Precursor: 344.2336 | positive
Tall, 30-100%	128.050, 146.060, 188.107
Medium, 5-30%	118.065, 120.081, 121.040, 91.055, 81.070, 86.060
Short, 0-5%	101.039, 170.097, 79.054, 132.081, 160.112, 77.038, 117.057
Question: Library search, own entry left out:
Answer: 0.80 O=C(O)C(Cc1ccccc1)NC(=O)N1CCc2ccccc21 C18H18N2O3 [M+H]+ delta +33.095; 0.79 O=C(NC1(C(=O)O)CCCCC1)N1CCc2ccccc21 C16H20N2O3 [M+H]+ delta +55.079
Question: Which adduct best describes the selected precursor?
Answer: [M+H]+
Question: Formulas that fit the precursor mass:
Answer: C20H29N3O2 (+1.0 ppm), C17H33ClF3N (+2.8 ppm), C19H34ClNO2 (-4.3 ppm), C16H25N9 (+8.8 ppm), C15H27F2N7 (-9.5 ppm); 20 CHNOPSFCl formulas within 10 ppm
Question: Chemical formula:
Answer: C20H29N3O2
Question: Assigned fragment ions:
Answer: 188.107 C12H14NO+, 146.060 C9H8NO+, 128.050 C9H6N+, 120.081 C8H10N+, 118.065 C8H8N+, 91.055 C7H7+, 86.060 C4H8NO+, 81.070 C6H9+
Question: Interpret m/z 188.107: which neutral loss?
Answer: C8H16N2O
Question: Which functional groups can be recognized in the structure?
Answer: amide, secondary amine, benzene ring
Question: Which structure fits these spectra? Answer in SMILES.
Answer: CC(=O)NC1CCC(NCCCC(=O)N2CCc3ccccc32)CC1
Question: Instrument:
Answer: Bruker timsTOF Pro 2
Question: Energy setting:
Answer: 60 eV
Question: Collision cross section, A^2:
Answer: 187.8
